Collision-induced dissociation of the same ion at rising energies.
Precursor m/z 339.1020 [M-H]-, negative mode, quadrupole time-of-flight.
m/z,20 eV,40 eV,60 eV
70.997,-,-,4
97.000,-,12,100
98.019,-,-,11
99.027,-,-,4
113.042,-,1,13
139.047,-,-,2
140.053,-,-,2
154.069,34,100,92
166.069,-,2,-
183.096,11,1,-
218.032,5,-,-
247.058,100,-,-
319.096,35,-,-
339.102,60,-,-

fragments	319.096 C13H20FN2O2S2-, 247.058 C9H15N2O2S2-, 183.096 C9H15N2S-, 154.069 C8H12NS-
formula	C13H22F2N2O2S2
name	N-[2-(4-tert-butyl-1,3-thiazol-2-yl)ethyl]-3,3-difluorobutane-1-sulfonamide
smiles	CC(F)(F)CCS(=O)(=O)NCCc1nc(C(C)(C)C)cs1
